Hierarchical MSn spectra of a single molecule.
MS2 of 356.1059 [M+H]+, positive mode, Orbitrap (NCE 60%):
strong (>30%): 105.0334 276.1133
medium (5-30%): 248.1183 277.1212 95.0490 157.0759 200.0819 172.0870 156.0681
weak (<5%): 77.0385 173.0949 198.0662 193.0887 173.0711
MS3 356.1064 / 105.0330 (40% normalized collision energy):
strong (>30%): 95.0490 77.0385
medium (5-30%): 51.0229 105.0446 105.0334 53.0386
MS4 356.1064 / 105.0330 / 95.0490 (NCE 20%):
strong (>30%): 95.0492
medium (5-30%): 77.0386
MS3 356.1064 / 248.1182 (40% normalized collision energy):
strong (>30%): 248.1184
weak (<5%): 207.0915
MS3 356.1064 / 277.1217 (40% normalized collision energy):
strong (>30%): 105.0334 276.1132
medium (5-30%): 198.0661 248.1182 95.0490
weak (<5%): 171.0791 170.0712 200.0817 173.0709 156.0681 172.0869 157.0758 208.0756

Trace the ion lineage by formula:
C18H18N3O3S+, minus C11H13N3O2S gives C7H5O+
C18H18N3O3S+, minus C2H4O3S gives C16H14N3+
C18H18N3O3S+, minus CH3O2S gives C17H15N3O+
Candidate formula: C18H17N3O3S. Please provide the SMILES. Cn1ccnc1-c1cccc(NC(=O)c2ccc(S(C)(=O)=O)cc2)c1.
